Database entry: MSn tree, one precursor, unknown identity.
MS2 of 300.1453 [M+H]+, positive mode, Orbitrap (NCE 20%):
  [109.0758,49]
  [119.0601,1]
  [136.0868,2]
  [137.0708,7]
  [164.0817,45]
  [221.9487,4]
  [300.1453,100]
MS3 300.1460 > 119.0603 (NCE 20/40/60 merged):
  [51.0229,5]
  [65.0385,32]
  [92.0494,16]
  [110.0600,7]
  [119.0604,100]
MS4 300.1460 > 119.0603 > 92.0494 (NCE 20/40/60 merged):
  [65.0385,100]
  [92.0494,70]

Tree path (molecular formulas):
C15H18N5O2+ -(C8H11N3O2)-> C7H7N2+ -(CHN)-> C6H6N+
1. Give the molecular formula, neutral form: C15H17N5O2
2. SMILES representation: c1(-c2ccco2)nn(C)cc1NC(=O)Cc1cn(C)nc1C
3. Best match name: 2-(1,3-dimethyl-1H-pyrazol-4-yl)-N-[3-(furan-2-yl)-1-methyl-1H-pyrazol-4-yl]acetamide
